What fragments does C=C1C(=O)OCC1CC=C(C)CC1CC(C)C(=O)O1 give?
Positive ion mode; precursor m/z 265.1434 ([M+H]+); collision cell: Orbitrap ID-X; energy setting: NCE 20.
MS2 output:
abundant [above 30% of base peak]: 265.144	219.139	247.133	201.128	229.123	173.133	119.086
less abundant [5-30%]: 121.101	147.117	217.123	177.091	183.117	145.101	133.101	175.149	173.097	105.070	149.096	191.107	131.086
